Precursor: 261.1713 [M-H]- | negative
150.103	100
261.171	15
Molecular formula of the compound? C14H22N4O. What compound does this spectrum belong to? 1-(2-tert-butylpyrimidin-5-yl)-3-(3-methylcyclobutyl)urea. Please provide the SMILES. CC1CC(NC(=O)Nc2cnc(C(C)(C)C)nc2)C1. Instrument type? Orbitrap ID-X. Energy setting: 20% (normalized).
